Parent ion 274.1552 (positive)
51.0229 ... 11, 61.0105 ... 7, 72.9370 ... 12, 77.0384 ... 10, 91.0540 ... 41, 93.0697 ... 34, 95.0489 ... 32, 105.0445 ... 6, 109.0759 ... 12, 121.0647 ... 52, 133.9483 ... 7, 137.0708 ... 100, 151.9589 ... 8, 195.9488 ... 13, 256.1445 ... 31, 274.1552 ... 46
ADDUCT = [M+H]+
FORMULA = C15H19N3O2
DIAGNOSTIC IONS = 91.0540 = benzyl/tropylium, 77.0384 = phenyl
SMILES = CCc1nn(C)cc1C(=O)NCc1ccc(CO)cc1
INSTRUMENT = Orbitrap ID-X, MSn scans merged into one pseudo-MS2
COLLISION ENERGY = stepped or merged NCE 15/20/40/60
